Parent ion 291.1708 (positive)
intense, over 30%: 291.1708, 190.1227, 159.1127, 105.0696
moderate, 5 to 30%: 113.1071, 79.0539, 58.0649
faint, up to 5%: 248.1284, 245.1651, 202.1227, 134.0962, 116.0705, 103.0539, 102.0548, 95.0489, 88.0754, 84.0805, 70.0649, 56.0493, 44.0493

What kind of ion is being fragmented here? [M+H]+
Formulas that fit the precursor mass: C9H22N8OS (-0.7 ppm), C16H22N2O3 (+1.7 ppm), C14H24F2N2S (+2.4 ppm), C14H27O4P (-4.0 ppm), C15H27ClO3 (-4.6 ppm); 7 CHNOPSFCl formulas within 5 ppm
Based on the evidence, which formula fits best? C16H22N2O3
Deduced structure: CC(C(=O)N1CCCN(CC(=O)O)CC1)c1ccccc1
Which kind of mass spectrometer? Orbitrap ID-X
Collision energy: stepped or merged NCE 20/30/60
